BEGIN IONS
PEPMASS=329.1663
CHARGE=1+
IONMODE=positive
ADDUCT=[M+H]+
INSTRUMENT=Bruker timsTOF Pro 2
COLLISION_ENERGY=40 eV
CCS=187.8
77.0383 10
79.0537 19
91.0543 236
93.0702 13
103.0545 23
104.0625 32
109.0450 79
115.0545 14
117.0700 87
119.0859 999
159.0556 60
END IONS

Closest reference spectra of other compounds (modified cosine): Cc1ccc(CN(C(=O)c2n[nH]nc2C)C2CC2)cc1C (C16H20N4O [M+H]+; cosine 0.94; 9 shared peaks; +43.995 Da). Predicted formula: C19H21FN2O2. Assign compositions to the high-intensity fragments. 119.0859 C9H11+; 117.0700 C9H9+; 91.0543 C7H7+. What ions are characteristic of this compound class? 109.0450 = fluorobenzyl, 91.0543 = benzyl/tropylium. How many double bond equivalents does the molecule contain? 10. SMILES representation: CCc1ccc(CNC(=O)CNC(=O)Cc2cccc(F)c2)cc1.
